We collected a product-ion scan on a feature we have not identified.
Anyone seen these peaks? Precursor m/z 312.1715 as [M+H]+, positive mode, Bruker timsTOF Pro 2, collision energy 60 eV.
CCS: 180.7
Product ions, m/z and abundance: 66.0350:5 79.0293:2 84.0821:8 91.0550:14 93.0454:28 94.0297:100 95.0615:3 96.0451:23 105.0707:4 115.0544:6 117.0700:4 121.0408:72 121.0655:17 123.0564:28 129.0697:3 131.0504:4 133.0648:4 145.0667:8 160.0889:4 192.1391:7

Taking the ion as [M+H]+, the neutral mass is 312.1715 - 1.0073 = 311.1642 Da.
A 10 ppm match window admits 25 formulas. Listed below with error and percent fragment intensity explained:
C15H22FN3O3 -1.0 ppm, 100%
C16H26NO3P -2.6 ppm, 99%
C18H21N3O2 +2.7 ppm, 100%
C11H18FN9O +7.7 ppm, 100%
C15H25N3O2S -8.1 ppm, 100%
Tie-break: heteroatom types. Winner C18H21N3O2 (+2.7 ppm, RDBE 10); runner-up C15H22FN3O3 needs more element kinds.
Formulas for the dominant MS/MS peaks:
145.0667 C10H9O+, loss of C8H13N3O
123.0564 C6H7N2O+, loss of C12H15NO
121.0655 C8H9O+, loss of C10H13N3O
121.0408 C6H5N2O+, loss of C12H17NO
96.0451 C5H6NO+, loss of C13H16N2O
93.0454 C5H5N2+, loss of C13H17NO2
91.0550 C7H7+, loss of C11H15N3O2; benzyl/tropylium
Substructure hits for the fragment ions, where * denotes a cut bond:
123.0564 *C(=O)c1cncnc1C
121.0655 *C(*)c1cccc(OC)c1
121.0408 *C(=O)c1cncnc1C
93.0454 *c1cncnc1C
Formula C18H21N3O2 - structure c1(C(=O)N2CCC(c3cccc(OC)c3)CC2)cncnc1C.
